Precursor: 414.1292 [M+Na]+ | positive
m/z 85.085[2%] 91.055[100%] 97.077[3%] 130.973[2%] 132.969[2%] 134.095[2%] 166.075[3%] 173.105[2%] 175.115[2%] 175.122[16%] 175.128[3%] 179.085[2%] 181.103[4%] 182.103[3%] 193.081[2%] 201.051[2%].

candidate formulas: C21H20F3NO3 (+1.2 ppm), C12H22FN9OS2 (+6.9 ppm), C15H21N9S2 (+9.8 ppm); 117 CHNOPSFCl formulas within 10 ppm
formula: C21H20F3NO3
fragments: 91.055 C7H7+
smiles: O=C(O)C1CN(C(=O)c2ccccc2CCC(F)(F)F)CC1c1ccccc1
instrument: Bruker timsTOF Pro 2
collision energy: 40 eV
ccs: 192.2
